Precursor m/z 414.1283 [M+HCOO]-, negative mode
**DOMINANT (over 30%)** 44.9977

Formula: C17H18F3N3O3
Class: Organoheterocyclic compounds > Azolidines > Imidazolidines
Smiles: CC1(C)C(=O)N(c2ccc(C#N)c(C(F)(F)F)c2)C(=O)N1CCCCO
Instrument: Orbitrap ID-X
Collision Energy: NCE 20%
